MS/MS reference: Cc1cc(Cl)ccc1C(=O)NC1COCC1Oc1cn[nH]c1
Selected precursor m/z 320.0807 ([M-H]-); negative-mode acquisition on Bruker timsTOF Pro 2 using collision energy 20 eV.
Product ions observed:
peak m/z Intensität Zuordnung
1 320.081 100 C15H15ClN3O3-
2 168.022 89 C8H7ClNO-
3 210.033 42 C10H9ClNO2-
4 169.006 17
5 290.069 12 C14H13ClN3O2-
6 82.016 12
7 121.040 11 C6H5N2O-
8 125.017 9 C7H6Cl-
9 249.046 7
10 110.036 6
11 209.021 5
12 151.050 3 C7H7N2O2-
